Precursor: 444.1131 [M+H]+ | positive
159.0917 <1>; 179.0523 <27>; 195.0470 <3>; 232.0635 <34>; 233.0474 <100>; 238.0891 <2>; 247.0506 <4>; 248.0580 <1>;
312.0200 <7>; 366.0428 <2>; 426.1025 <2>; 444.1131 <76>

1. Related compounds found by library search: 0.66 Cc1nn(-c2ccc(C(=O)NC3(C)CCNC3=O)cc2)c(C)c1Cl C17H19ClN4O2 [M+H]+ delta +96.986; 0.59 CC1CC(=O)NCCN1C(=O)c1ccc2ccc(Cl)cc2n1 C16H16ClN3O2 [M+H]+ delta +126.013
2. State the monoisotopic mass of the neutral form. 443.1070
3. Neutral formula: C22H22ClN3O3S
4. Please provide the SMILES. O=c1ccc(-c2ccc(Cl)cc2)nn1CCNS(=O)(=O)c1ccc2c(c1)CCCC2
5. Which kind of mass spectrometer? Orbitrap ID-X
6. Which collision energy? 20% (normalized)
